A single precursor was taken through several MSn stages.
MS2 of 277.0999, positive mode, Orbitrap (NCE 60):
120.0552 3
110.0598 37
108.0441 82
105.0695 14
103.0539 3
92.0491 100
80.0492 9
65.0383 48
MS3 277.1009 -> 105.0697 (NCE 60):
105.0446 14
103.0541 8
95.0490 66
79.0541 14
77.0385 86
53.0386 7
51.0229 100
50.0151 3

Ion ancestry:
C14H17N2O2S+ -(C6H8N2O2S)-> C8H9+
Precursor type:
[M+H]+
What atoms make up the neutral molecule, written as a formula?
C14H16N2O2S
Compound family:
Benzene and substituted derivatives / Benzenesulfonamides
Resolved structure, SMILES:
Nc1ccc(S(=O)(=O)NCCc2ccccc2)cc1
